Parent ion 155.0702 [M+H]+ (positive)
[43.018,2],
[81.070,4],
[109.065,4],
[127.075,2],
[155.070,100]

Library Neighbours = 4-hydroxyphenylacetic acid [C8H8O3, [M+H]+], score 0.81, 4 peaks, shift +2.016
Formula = C8H10O3
Fragments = 109.065 C7H9O+, 81.070 C6H9+
Class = Pyrans / Pyranones and derivatives
Smiles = c1(=O)oc(C)c(C)c(O)c1C
Instrument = Orbitrap ID-X
Collision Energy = NCE 20%
